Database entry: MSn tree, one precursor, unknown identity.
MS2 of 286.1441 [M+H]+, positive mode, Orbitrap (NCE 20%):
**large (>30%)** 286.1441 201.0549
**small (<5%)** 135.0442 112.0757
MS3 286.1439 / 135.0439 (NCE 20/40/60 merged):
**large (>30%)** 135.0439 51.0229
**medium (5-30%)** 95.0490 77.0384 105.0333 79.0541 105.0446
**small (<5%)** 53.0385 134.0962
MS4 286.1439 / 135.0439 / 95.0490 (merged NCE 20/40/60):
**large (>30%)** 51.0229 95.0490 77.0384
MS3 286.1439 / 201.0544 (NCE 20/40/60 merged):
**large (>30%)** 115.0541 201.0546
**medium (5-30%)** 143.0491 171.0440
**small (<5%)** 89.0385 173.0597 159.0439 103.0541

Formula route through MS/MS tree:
C17H20NO3+, minus C9H13NO gives C8H7O2+, minus C2O gives C6H7O+
C17H20NO3+, minus C5H11N gives C12H9O3+
1. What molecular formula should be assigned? C17H19NO3
2. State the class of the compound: Alkaloids and derivatives
3. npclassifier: Alkaloids; Lysine alkaloids
4. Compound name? piperine
5. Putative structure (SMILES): C1Oc2ccc(C=CC=CC(=O)N3CCCCC3)cc2O1
6. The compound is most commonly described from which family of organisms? Piperaceae
